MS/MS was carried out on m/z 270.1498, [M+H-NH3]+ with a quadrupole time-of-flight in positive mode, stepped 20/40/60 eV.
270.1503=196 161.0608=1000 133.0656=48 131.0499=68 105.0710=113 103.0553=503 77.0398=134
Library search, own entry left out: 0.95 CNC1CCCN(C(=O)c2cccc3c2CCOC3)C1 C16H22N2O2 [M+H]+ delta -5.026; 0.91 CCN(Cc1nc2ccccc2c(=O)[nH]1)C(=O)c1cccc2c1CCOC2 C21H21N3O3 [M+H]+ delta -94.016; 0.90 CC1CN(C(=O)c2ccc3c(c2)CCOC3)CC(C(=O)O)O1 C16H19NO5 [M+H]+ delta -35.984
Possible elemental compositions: C15H27O3P (-2.5 ppm), C8H24FN6O2P (+2.9 ppm), C16H27ClO2 (-3.1 ppm), C17H22N2O2 (+3.3 ppm), C14H26N2O2S (-8.5 ppm); 17 CHNOPSFCl formulas within 10 ppm
Which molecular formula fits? C17H22N2O2
Main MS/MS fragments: 161.0608 C10H9O2+; 133.0656 C9H9O+; 131.0499 C9H7O+; 105.0710 C8H9+; 103.0553 C8H7+; 77.0398 C6H5+
Q: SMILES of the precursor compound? NC1CC(NC(=O)c2cccc3c2CCOC3)C12CCC2
